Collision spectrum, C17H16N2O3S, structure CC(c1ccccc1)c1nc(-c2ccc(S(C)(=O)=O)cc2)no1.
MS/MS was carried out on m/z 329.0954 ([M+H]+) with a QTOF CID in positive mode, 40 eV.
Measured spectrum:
(118.0531 0.02) = C7H6N2+
(105.0704 1.00) = C8H9+
(103.0547 0.07) = C8H7+
(79.0549 0.07) = C6H7+
(77.0392 0.07) = C6H5+
